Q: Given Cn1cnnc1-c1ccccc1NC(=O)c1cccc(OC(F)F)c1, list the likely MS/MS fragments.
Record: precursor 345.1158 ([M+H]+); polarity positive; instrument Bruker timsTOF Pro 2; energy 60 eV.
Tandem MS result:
s (over 30%): 95.0303	143.0313	171.0296 | m (5 to 30%): 75.0242	115.0361	92.0266	123.0362	121.0294	260.1063 | w (up to 5%): 74.0165	108.0570	232.0876	201.0786	248.1067	93.0346
Ion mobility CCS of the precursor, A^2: 179.0
